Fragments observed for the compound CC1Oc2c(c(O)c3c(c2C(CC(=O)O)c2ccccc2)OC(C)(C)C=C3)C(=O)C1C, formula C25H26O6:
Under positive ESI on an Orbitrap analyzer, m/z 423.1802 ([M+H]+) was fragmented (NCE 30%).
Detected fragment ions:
107.0490 | 74 / 149.0596 | 6 <C9H9O2+> / 275.1283 | 100 <C16H19O4+> / 301.1076 | 6 <C17H17O5+> / 363.1593 | 34 <C23H23O4+> / 405.1706 | 8 <C25H25O5+>
